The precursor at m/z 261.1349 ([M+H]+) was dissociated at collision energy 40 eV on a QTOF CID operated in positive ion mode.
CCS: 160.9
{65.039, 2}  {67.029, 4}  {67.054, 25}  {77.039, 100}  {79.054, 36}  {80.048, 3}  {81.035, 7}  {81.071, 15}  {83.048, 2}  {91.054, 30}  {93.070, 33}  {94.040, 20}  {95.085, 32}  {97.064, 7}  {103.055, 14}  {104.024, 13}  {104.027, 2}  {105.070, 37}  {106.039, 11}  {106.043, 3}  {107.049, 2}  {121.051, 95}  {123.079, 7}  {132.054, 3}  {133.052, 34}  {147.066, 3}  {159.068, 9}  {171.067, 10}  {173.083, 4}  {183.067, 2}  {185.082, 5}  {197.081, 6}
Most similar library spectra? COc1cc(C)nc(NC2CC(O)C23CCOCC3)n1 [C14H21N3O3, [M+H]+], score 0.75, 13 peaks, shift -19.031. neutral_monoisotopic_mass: 260.1273. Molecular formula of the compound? C13H16N4O2. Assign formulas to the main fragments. 121.051 C5H5N4+; 105.070 C8H9+; 77.039 C6H5+. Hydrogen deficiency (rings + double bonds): 8. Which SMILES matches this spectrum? N#Cc1cnc(NC2CC(O)C23CCOCC3)cn1.
